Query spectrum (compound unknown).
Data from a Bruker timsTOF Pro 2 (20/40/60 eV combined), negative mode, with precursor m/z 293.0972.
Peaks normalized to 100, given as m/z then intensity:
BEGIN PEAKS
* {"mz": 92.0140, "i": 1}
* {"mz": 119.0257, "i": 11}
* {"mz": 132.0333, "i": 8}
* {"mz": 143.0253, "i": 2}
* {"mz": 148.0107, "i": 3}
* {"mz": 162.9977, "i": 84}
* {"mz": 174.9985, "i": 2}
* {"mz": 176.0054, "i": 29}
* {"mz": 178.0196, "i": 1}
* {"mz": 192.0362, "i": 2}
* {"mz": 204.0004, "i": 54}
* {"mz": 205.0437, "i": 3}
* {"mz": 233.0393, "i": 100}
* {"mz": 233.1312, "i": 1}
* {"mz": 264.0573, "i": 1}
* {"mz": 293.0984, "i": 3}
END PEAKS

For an [M-H]- ion, the uncharged species has mass 293.0972 + 1.0073 = 294.1045 Da.
How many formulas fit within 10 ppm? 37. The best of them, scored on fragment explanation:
C14H18N2O3S +2.3 ppm, 100%
C13H20ClFO4 +3.6 ppm, 91%
C11H16F2N2O5 +5.9 ppm, 92%
Top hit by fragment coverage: C14H18N2O3S [+2.3 ppm, RDBE 7]
Explained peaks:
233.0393 C11H9N2O2S-, loss of C3H8O
204.0004 C9H4N2O2S-, loss of C5H13O
176.0054 C8H4N2OS-, loss of C6H13O2
162.9977 C7H3N2OS-, loss of C7H14O2
132.0333 C7H4N2O-, loss of C7H13O2S
Match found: C14H18N2O3S / CCOc1ccc2nc(SCC(=O)OC(C)C)[nH]c2c1
